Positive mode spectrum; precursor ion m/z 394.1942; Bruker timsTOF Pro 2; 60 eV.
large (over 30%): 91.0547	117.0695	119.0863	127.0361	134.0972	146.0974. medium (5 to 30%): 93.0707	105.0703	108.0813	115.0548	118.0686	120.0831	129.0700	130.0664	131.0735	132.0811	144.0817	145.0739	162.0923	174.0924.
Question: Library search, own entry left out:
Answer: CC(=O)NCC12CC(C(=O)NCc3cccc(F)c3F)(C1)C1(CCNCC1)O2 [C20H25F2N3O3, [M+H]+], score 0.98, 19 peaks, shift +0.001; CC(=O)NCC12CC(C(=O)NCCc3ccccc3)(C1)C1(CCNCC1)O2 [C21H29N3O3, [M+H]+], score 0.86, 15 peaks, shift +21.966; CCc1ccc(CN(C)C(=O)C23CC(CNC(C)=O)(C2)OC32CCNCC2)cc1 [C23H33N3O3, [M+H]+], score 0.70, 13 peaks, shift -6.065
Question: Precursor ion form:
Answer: [M+H]+
Question: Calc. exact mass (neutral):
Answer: 393.1864
Question: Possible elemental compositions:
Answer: C20H25F2N3O3 (+1.3 ppm), C18H27F4N3S (+1.9 ppm), C14H27F4N3O5 (-4.5 ppm), C12H26F3N5O6 (+8.7 ppm), C17H29ClFN3O4 (+9.8 ppm); 80 CHNOPSFCl formulas within 10 ppm
Question: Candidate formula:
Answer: C20H25F2N3O3
Question: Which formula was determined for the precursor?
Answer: C20H26F2N3O3+
Question: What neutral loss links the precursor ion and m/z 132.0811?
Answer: C11H16F2N2O3
Question: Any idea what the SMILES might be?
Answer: C12(CCNCC1)OC1(CNC(C)=O)CC2(C(=O)NCc2cc(F)cc(F)c2)C1
